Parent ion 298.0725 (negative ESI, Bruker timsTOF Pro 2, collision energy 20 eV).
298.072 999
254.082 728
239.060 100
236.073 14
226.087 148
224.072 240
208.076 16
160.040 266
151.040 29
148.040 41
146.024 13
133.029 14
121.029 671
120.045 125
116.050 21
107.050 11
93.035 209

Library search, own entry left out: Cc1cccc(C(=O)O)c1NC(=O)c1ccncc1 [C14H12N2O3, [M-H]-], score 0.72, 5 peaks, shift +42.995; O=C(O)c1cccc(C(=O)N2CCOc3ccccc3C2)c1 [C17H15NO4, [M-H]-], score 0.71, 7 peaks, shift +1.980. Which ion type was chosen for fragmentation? [M-H]-. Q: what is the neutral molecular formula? C16H13NO5. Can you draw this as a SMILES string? O=C(O)c1ccc(C(=O)NCc2cccc3c2OCO3)cc1. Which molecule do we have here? 4-{[(1,3-dioxaindan-4-yl)methyl]carbamoyl}benzoic acid.
